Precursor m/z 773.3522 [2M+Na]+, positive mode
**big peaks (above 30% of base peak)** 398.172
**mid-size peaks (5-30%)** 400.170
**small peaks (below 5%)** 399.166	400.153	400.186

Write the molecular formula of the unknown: C16H29N3O5S
MS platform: Bruker timsTOF Pro 2
Which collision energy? 40 eV
CCS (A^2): 264.3
